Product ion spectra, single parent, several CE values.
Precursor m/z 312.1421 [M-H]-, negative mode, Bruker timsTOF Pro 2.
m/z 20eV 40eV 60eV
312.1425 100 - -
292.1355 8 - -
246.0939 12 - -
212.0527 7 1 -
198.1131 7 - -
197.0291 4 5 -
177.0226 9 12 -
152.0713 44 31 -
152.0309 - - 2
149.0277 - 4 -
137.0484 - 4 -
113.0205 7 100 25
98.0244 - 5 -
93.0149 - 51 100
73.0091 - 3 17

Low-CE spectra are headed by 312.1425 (C16H20F2NO3-); high-CE spectra are headed by 93.0149 (C6H2F-).
{"fragments": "246.0939 C14H13FNO2-, 177.0226 C9H4FNO2-, 152.0713 C8H10NO2-, 113.0205 C6H3F2-, 93.0149 C6H2F-", "formula": "C16H21F2NO3", "smiles": "CCOC1CC(CO)(NC(=O)c2cc(F)ccc2F)C1(C)C"}
